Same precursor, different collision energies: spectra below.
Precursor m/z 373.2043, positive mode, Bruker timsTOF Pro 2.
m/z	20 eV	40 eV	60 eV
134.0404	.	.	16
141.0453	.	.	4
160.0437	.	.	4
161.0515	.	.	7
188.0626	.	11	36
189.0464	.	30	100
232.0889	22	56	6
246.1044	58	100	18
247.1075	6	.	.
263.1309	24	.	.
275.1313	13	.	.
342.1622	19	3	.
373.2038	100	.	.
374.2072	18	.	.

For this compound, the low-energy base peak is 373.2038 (C20H26FN4O2+) and the high-energy base peak is 189.0464 (C10H6FN2O+).
1. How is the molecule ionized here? [M+H]+
2. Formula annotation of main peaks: 342.1622 C19H21FN3O2+; 275.1313 C14H16FN4O+; 263.1309 C13H16FN4O+; 246.1044 C13H13FN3O+; 232.0889 C12H11FN3O+; 189.0464 C10H6FN2O+; 188.0626 C10H7FN3+
3. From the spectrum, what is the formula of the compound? C20H25FN4O2
4. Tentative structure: CN1CCN(C(=O)c2ccn(-c3ccc(F)cc3)n2)CCC12CCOCC2
